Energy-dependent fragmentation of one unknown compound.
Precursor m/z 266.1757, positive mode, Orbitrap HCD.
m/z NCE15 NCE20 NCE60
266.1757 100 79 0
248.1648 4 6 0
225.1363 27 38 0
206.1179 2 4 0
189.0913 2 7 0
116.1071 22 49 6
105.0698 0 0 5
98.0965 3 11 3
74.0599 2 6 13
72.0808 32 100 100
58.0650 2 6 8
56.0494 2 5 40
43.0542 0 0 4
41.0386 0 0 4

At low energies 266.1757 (C15H24NO3+) dominates the spectrum; 72.0808 (C4H10N+) does so at high energies.
Ion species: [M+H]+
Which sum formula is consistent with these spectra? C15H23NO3
Molecule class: Phenol ethers
SMILES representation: C=CCOc1ccccc1OCC(O)CNC(C)C
Proposed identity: oxprenolol
